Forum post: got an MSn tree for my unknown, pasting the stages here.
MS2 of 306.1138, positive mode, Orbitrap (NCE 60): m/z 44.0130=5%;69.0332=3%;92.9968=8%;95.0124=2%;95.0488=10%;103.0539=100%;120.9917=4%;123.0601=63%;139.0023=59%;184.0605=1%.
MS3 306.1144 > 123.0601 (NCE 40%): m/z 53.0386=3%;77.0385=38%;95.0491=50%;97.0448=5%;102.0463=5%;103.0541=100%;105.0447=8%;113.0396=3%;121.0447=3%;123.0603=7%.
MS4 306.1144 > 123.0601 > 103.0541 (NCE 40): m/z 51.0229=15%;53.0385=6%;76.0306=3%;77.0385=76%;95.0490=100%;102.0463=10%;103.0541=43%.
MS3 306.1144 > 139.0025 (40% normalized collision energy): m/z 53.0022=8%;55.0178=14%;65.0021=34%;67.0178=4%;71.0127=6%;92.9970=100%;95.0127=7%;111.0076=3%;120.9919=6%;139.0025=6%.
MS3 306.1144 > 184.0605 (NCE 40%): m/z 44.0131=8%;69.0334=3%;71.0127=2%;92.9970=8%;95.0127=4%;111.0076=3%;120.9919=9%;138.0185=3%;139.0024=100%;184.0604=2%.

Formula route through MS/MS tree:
C16H17FNO4+ -(C8H9NO4)-> C8H8F+ -(FH)-> C8H7+
C16H17FNO4+ -(C10H14FN)-> C6H3O4+
C16H17FNO4+ -(C8H7F)-> C8H10NO4+
{"adduct": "[M+H]+", "formula": "C16H16FNO4", "smiles": "CCN(C(=O)c1cc(C(=O)O)co1)C(C)c1ccc(F)cc1"}
